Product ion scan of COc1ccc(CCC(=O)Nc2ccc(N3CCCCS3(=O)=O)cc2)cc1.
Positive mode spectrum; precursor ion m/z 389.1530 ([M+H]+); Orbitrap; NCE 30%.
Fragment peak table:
tall (over 30%): 121.0645 [C8H9O+] | medium (5 to 30%): 163.0751 [C10H11O2+] 163.1227 [C10H15N2+] 227.0847 [C10H15N2O2S+] 296.1522 [C18H20N2O2+] 325.1910 [C20H25N2O2+] 389.1525 [C20H25N2O4S+] | short (up to 5%): 108.0681 [C6H8N2+]
